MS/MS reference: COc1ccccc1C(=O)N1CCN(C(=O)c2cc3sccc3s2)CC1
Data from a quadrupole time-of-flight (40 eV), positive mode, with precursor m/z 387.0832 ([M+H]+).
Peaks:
77.0388 | 7 [C6H5+]; 135.0449 | 100 [C8H7O2+]; 166.9625 | 8 [C7H3OS2+]
